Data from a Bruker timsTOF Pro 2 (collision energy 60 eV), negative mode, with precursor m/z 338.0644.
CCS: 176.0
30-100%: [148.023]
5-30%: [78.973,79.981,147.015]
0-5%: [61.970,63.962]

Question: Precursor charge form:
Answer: [M-H]-
Question: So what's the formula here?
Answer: C14H17N3O3S2
Question: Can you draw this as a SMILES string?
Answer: c1(C)ccc2snc(C(=O)N3CCC(CS(N)(=O)=O)C3)c2c1
